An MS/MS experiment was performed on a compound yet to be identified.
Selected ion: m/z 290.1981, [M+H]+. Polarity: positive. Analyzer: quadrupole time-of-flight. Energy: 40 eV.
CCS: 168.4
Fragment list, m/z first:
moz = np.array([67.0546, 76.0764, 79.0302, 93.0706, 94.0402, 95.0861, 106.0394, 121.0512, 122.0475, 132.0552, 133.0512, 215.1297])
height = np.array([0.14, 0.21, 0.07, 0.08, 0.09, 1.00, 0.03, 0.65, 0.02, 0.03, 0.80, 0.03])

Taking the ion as [M+H]+, the neutral mass is 290.1981 - 1.0073 = 289.1908 Da.
Q: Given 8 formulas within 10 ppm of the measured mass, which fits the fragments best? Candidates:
C15H23N5O +1.9 ppm, 100%
C13H28N3O2P -3.8 ppm, 95%
C14H28ClN3O -4.4 ppm, 93%
C14H27NO5 +6.6 ppm, 90%
Taking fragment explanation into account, C15H23N5O ranks highest (+1.9 ppm; RDBE 7).
Fragment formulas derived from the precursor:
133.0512 C6H5N4+, loss of C9H19NO
121.0512 C5H5N4+, loss of C10H19NO
95.0861 C7H11+, loss of C8H13N5O
76.0764 C3H10NO+, loss of C12H14N4
67.0546 C5H7+, loss of C10H17N5O
Conclusion: 3-[({1-[(2-hydroxyethyl)(methyl)amino]cyclohexyl}methyl)amino]pyrazine-2-carbonitrile, C15H23N5O, CN(CCO)C1(CNc2nccnc2C#N)CCCCC1.
